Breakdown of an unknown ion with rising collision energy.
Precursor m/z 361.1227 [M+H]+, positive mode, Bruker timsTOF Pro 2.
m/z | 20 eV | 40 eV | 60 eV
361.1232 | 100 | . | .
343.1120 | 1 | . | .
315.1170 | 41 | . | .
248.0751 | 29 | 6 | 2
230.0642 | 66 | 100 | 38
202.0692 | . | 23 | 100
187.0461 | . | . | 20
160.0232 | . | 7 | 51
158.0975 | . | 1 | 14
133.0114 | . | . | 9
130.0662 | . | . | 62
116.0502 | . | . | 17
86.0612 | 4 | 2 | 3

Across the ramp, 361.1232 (C18H21N2O4S+) is the base peak at the low end and 202.0692 (C12H12NS+) at the high end.
1. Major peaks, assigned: 315.1170 C17H19N2O2S+; 230.0642 C13H12NOS+; 202.0692 C12H12NS+; 187.0461 C11H9NS+; 160.0232 C9H6NS+
2. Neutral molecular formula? C18H20N2O4S
3. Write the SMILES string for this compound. CC(C)c1ccc(-c2nc(C(=O)N3CCOCC3C(=O)O)cs2)cc1
4. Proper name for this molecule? 4-{2-[4-(propan-2-yl)phenyl]-1,3-thiazole-4-carbonyl}morpholine-3-carboxylic acid
